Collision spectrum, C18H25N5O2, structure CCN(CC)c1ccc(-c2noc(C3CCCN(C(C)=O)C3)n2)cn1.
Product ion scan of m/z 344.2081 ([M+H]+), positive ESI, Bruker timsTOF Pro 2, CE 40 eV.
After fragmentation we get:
above 30% of base peak: [84.081 112.076 191.130]
5-30%: [126.092 147.068 154.087 162.091 163.098 164.090 176.119 192.123 300.146]
Ion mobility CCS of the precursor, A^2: 189.9
